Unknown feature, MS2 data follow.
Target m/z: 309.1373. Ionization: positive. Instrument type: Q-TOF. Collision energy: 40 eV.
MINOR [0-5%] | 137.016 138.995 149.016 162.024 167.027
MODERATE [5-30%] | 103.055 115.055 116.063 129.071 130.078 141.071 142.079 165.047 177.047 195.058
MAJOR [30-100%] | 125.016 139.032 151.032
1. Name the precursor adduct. [M+H]+
2. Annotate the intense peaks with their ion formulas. 151.032 C9H8Cl+; 139.032 C8H8Cl+; 125.016 C7H6Cl+
3. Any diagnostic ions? 125.016 = chlorobenzyl
4. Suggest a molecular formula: C16H21ClN2O2
5. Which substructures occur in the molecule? amide, secondary amine, benzene ring, piperazine, aryl chloride
6. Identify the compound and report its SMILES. O=C(N1CCNCC1)C1(c2ccccc2Cl)CCOCC1
